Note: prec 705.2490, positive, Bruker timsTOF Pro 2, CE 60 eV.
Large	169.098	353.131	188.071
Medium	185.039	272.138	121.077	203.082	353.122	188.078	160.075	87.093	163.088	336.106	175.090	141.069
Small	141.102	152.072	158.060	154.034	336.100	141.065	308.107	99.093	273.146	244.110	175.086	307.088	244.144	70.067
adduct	[2M+H]+
formula	C15H20N4O4S
fragments	203.082 C11H11N2O2+, 160.075 C10H10NO+, 121.077 C7H9N2+
rdbe	8
smiles	NC1CCN(C(=O)C2CC(=O)N(c3cccc(S(N)(=O)=O)c3)C2)C1
